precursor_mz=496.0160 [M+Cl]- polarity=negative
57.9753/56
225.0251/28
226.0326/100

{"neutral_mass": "461.0464", "candidate_formulas": "C14H11F4N9OS2 (+0.4 ppm), C18H15N5O6S2 (+0.5 ppm), C13H24ClF3NO5PS2 (-1.8 ppm), C27H12FN3S2 (+2.0 ppm), C12H15Cl2F6N5O3 (+2.1 ppm); 190 CHNOPSFCl formulas within 5 ppm", "formula": "C18H15N5O6S2", "class": "Benzenoids > Benzene and substituted derivatives > Benzenesulfonamides", "smiles": "COc1nccnc1NS(=O)(=O)c1ccc(NC(=O)C=Cc2ccc([N+](=O)[O-])s2)cc1", "name": "Necrosulfonamide", "instrument": "Orbitrap ID-X", "collision_energy": "NCE 60%"}
